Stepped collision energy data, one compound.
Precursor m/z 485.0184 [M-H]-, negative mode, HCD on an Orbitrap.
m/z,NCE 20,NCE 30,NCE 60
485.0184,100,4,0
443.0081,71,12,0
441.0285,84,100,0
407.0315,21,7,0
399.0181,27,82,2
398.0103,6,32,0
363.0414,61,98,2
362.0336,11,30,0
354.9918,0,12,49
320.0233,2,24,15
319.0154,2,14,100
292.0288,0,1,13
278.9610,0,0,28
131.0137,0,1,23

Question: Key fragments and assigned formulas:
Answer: 443.0081 C22H13Cl2O6-, 441.0285 C23H15Cl2O5-, 407.0315 C22H12ClO6-, 399.0181 C21H13Cl2O4-, 398.0103 C21H12Cl2O4-, 363.0414 C21H12ClO4-, 362.0336 C21H11ClO4-, 354.9918 C19H9Cl2O3-
Question: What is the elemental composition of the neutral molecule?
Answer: C24H16Cl2O7
Question: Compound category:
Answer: Organoheterocyclic compounds > Benzopyrans > 1-benzopyrans
Question: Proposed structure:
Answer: CC(=O)Oc1cc2c(cc1Cl)C(c1ccccc1C(=O)O)c1cc(Cl)c(OC(C)=O)cc1O2
